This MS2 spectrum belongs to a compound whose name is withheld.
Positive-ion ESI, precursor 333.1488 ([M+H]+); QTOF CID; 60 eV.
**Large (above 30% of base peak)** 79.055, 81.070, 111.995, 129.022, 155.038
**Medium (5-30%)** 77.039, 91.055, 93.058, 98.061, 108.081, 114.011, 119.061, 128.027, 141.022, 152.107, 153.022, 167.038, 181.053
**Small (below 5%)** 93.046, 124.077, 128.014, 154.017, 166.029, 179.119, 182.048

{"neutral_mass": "332.1404", "precursor_ion": "C17H22ClN4O+", "fragments": "155.038 C7H8ClN2+; 129.022 C5H6ClN2+; 81.070 C6H9+", "formula": "C17H21ClN4O", "rdbe": "9", "groups": "amide; aniline nitrogen; nitrile; pyridine; piperazine; aryl chloride", "smiles": "N#CC1(C(=O)N2CCN(c3ccc(Cl)cn3)CC2)CCCCC1"}
